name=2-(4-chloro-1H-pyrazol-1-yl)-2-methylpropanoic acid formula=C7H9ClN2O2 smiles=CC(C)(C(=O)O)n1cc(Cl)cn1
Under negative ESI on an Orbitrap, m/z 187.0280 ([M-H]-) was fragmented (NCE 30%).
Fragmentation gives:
85.0290:9[C4H5O2-] 93.0341:100 100.9907:90[C3H2ClN2-] 102.0109:13 107.0610:10[C6H7N2-] 127.0064:23[C5H4ClN2-] 143.0374:38[C6H8ClN2-] 187.0272:23[C7H8ClN2O2-]
